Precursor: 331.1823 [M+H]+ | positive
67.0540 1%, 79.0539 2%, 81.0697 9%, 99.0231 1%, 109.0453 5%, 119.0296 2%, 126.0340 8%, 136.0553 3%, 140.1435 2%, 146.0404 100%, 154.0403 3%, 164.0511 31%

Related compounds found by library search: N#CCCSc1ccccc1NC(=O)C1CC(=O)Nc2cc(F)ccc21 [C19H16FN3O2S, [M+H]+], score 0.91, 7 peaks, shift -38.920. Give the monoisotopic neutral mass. 330.1744. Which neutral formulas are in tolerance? C19H23FN2O2 (+2.0 ppm), C11H27FN4O4S (+4.0 ppm), C13H28ClFN2O4 (+8.7 ppm), C9H27N6O5P (-9.2 ppm); 37 CHNOPSFCl formulas within 10 ppm. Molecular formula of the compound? C19H23FN2O2. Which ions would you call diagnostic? 109.0453 = fluorobenzyl. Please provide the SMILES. O=C1CC(C(=O)N2CCCC3CCCCC32)c2ccc(F)cc2N1. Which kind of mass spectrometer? Bruker timsTOF Pro 2. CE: 60 eV. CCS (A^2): 177.4.
